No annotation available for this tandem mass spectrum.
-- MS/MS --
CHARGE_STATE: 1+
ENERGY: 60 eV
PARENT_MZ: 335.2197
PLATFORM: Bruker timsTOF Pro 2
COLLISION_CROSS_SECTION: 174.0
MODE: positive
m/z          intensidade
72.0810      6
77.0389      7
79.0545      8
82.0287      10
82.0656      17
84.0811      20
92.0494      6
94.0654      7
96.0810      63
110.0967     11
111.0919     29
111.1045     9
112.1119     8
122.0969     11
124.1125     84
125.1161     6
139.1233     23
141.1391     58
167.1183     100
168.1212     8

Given [M+H]+, one obtains M = 335.2197 - 1.0073 = 334.2124 Da.
Formula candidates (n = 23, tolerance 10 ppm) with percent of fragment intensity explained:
C13H27FN6O3 -1.3 ppm, 93%
C16H26N6O2 +2.1 ppm, 96%
C14H31N4O3P -2.9 ppm, 93%
C13H30N6O2S -8.0 ppm, 93%
C21H26N4 -9.9 ppm, 73%
Final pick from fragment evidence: C16H26N6O2, at +2.1 ppm, RDBE 7.
So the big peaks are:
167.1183 C9H15N2O+, loss of C7H12N4O
141.1391 C8H17N2+, loss of C8H10N4O2
139.1233 C8H15N2+, loss of C8H12N4O2
124.1125 C8H14N+, loss of C8H13N5O2
111.0919 C6H11N2+, loss of C10H16N4O2
96.0810 C6H10N+, loss of C10H17N5O2
84.0811 C5H10N+, loss of C11H17N5O2
Give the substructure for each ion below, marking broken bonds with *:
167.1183 *C(=O)N1CC2CCCN2CC1C
141.1391 *N1CC2CCCN2CC1C
139.1233 *N1CC2CCCN2CC1C
124.1125 *CC1CCCN1CC(*)C
Answer: C16H26N6O2, CC1CN2CCCC2CN1C(=O)CC1(n2cnnn2)CCOCC1
